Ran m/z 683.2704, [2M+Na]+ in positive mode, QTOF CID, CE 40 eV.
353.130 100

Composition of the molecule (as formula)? C18H22N2O2S
What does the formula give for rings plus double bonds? 9
